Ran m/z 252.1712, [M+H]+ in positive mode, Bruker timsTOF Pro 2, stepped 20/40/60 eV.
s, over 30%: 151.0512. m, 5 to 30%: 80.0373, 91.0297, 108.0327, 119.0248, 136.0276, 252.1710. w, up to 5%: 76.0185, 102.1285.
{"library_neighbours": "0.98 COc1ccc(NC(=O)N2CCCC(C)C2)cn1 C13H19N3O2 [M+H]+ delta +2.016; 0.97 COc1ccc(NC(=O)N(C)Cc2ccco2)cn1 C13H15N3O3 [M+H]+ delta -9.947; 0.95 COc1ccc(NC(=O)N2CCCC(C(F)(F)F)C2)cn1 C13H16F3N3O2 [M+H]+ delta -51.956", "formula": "C13H21N3O2", "groups": "methoxy; urea; pyridine", "smiles": "CCC(CC)N(C)C(=O)Nc1ccc(OC)nc1"}
